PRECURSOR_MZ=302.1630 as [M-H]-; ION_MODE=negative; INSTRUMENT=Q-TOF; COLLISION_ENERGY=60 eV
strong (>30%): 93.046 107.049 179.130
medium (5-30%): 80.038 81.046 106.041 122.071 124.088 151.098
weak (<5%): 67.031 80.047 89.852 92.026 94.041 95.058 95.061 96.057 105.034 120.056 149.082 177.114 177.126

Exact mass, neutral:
303.1695
Ion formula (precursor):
C15H20N5O2-
Fragment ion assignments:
179.130 C9H15N4-; 151.098 C7H11N4-; 124.088 C6H10N3-; 122.071 C6H8N3-; 106.041 C5H4N3-; 93.046 C5H5N2-; 81.046 C4H5N2-; 80.038 C4H4N2-
Calculated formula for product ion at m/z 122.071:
C6H8N3-
Loss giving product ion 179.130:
C6H5NO2
Formula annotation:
C15H21N5O2
Ring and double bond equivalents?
8
Contained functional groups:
tertiary amine; urea; piperazine; furan; imidazole
Name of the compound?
4-ethyl-N-[(furan-3-yl)methyl]-3-(1H-imidazol-2-yl)piperazine-1-carboxamide
Structure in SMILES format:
c1(CNC(=O)N2CCN(CC)C(c3ncc[nH]3)C2)ccoc1
